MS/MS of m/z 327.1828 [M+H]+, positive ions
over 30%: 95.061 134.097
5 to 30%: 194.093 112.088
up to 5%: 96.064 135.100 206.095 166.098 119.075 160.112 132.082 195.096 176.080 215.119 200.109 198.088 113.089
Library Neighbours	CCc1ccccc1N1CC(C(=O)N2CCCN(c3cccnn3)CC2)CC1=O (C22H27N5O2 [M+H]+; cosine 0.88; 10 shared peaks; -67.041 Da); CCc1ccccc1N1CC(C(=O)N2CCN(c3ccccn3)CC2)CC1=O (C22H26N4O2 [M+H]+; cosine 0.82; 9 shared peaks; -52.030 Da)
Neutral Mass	326.1743
Candidate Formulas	C15H23FN4O3 (+0.3 ppm), C18H22N4O2 (+3.8 ppm), C15H28F2O3S (+8.6 ppm); 31 CHNOPSFCl formulas within 10 ppm
Formula	C18H22N4O2
Fragments	194.093 C9H12N3O2+; 134.097 C9H12N+; 112.088 C5H10N3+; 95.061 C5H7N2+
Smiles	CCc1ccc(N2CC(C(=O)NCCc3ncc[nH]3)CC2=O)cc1
Name	1-(4-ethylphenyl)-N-[2-(1H-imidazol-2-yl)ethyl]-5-oxopyrrolidine-3-carboxamide
Instrument	Bruker timsTOF Pro 2
Collision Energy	40 eV
Ccs	174.6
